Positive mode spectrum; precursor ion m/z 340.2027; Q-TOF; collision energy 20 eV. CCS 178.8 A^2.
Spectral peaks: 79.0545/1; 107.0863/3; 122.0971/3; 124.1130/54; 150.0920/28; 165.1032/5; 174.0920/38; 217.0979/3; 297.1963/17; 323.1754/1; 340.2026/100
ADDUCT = [M+H]+
FORMULA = C20H25N3O2
GROUPS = lactam, urea, benzene ring, pyrrolidine
SMILES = O=C(NCc1cccc(N2CCCC2=O)c1)N1CC2CC=CCC2C1
